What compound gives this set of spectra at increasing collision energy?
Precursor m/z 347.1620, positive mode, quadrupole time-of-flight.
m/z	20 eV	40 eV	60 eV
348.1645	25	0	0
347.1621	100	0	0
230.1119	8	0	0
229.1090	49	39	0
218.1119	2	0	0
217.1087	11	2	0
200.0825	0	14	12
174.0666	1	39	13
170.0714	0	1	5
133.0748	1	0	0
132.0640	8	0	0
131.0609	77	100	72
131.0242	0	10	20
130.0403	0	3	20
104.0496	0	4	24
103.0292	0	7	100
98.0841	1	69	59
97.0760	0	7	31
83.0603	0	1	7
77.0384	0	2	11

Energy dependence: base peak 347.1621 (C19H19N6O+) at low CE -> 103.0292 (C6H3N2+) at high CE.
Question: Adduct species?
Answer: [M+H]+
Question: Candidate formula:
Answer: C19H18N6O
Question: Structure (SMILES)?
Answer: N#Cc1ccc(C(=O)N2CCN(Cc3nc4ccccc4[nH]3)CC2)nc1
